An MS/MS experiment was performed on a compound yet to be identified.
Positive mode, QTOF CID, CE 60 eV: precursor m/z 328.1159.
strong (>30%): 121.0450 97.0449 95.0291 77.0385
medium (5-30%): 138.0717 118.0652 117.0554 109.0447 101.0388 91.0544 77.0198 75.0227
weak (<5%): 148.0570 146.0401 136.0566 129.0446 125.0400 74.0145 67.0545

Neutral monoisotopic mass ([M+H]+): 328.1159 - 1.0073 = 327.1086 Da
54 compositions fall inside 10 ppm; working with C16H16F3NO3 (+1.2 ppm; RDBE 8).
Fragments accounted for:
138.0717 C8H9FN+, loss of C8H8F2O3
121.0450 C8H6F+, loss of C8H11F2NO3
118.0652 C8H8N+, loss of C8H9F3O3
101.0388 C8H5+, loss of C8H12F3NO3
97.0449 C6H6F+, loss of C10H11F2NO3
95.0291 C6H4F+, loss of C10H13F2NO3
91.0544 C7H7+, loss of C9H10F3NO3; benzyl/tropylium
77.0385 C6H5+, loss of C10H12F3NO3; phenyl
77.0198 C3H3F2+, loss of C13H14FNO3
Annotated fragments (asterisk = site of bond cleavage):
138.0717 *NCC(*)c1ccc(F)cc1
121.0450 *CC(*)c1ccc(F)cc1
97.0449 *c1ccc(F)cc1
95.0291 *c1ccc(F)cc1
What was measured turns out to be O=C(NCC(C(=O)O)c1ccc(F)cc1)C1CC2(C1)CC2(F)F, i.e. C16H16F3NO3.
Because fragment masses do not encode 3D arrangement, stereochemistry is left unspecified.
